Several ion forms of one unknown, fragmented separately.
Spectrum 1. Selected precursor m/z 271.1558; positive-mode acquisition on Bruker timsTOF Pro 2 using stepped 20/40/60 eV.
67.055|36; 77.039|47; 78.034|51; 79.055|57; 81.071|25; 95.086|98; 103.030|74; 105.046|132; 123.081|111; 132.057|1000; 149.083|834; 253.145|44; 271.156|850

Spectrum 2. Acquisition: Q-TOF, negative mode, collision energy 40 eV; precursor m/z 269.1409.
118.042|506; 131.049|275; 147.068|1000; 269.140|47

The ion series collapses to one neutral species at 270.1485 from 271.1558 as [M+H]+; 270.1482 from 269.1409 as [M-H]-.
formula	C15H18N4O
fragments	from the [M-H]- precursor, 147.068 C7H7N4-, 118.042 C6H4N3-
smiles	O=C(NCc1nc2cccnc2[nH]1)C1CC12CCCC2
